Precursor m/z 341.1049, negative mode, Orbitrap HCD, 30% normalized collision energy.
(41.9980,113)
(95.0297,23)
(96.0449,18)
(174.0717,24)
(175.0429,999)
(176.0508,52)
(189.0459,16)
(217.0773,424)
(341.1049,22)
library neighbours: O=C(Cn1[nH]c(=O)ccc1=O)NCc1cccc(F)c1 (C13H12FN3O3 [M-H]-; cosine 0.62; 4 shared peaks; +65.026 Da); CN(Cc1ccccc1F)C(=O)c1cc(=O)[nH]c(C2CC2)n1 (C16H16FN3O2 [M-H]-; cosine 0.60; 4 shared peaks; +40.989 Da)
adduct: [M-H]-
formula: C17H15FN4O3
fragments: 41.9980 CNO-
diagnostic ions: 41.9980 = cyanate
groups: amide, benzene ring, aryl fluoride
smiles: Cc1cc(NC(=O)C(C)n2nc(-c3ccc(F)cc3)ccc2=O)on1
